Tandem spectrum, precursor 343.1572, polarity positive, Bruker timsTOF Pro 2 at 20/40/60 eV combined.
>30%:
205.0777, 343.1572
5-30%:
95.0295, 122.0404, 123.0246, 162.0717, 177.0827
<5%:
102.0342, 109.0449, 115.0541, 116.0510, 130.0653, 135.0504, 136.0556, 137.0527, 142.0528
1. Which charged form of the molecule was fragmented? [M+H]+
2. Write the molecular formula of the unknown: C18H19FN4O2
3. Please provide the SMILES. CCC(C)(C#N)C(=O)N1CC(C)(c2nnc(-c3ccccc3F)o2)C1
